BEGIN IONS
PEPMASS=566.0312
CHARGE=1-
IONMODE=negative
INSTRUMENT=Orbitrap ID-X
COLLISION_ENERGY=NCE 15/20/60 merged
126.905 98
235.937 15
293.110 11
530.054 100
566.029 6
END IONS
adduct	[M+Cl]-
formula	C21H21F3IN3O2
fragments	530.054 C21H20F3IN3O2-, 235.937 C6H4FIN-, 126.905 I-
diagnostic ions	126.905 = iodide
class	Benzenoids > Benzene and substituted derivatives > Benzoic acids and derivatives
smiles	c1cc(I)cc(F)c1Nc1c(C(=O)N2CC(O)(C3CCCCN3)C2)ccc(F)c1F
name	Cobimetinib
